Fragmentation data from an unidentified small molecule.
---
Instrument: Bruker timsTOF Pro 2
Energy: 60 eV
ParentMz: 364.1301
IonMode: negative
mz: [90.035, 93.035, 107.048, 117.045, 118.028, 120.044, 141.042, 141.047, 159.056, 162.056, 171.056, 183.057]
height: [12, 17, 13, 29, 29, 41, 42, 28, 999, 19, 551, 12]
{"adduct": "[M-H]-", "formula": "C20H19N3O4", "smiles": "O=C(CCCc1nc2ccccc2c(=O)[nH]1)NCc1ccc2c(c1)OCO2"}
